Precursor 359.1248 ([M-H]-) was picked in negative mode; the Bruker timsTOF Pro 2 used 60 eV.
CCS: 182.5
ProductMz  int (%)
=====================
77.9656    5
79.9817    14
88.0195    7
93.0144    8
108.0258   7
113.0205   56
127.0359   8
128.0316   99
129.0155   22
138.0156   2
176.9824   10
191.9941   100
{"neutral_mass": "360.1319", "fragments": "191.9941 C6H4F2NO2S-; 176.9824 C6H3F2O2S-; 113.0205 C6H3F2-; 93.0144 C6H2F-; 79.9817 H2NO2S-; 77.9656 NO2S-", "formula": "C16H22F2N2O3S", "groups": "amide, sulfonamide, benzene ring, aryl fluoride", "smiles": "CC(C)(NS(=O)(=O)c1ccc(F)c(F)c1)C(=O)NCC1CCCC1"}
